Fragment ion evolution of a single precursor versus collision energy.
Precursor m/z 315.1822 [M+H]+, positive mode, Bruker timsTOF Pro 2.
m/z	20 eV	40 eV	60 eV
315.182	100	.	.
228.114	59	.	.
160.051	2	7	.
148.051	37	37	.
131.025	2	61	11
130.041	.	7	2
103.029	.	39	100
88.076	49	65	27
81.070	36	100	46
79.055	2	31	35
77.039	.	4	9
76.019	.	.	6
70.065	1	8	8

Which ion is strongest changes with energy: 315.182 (C17H23N4O2+) at the low end, 103.029 (C6H3N2+) at the high end.
Q: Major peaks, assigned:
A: 228.114 C13H14N3O+; 148.051 C7H6N3O+; 131.025 C7H3N2O+; 103.029 C6H3N2+; 88.076 C4H10NO+; 81.070 C6H9+; 79.055 C6H7+
Q: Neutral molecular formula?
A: C17H22N4O2
Q: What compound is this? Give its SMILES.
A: c1(C(=O)NCC2(N3CCOCC3)CCCC2)ccc(C#N)cn1
